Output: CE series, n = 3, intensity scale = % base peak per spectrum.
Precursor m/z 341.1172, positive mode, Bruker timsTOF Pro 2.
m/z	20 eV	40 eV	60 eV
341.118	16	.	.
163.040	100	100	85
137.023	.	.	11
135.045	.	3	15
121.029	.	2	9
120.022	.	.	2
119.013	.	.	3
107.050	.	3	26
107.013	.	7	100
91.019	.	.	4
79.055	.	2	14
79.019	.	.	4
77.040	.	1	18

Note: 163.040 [C9H7O3+] is the top peak at low CE, replaced by 107.013 [C6H3O2+] once the energy is high.
Which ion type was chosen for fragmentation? [M+H]+
Fragment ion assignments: 163.040 C9H7O3+, 137.023 C7H5O3+, 135.045 C8H7O2+, 107.050 C7H7O+, 107.013 C6H3O2+, 79.055 C6H7+, 77.040 C6H5+
What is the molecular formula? C15H20N2O5S
Best-matching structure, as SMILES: CC1CN(C(=O)c2cccc3c2OCCO3)CCN1S(C)(=O)=O
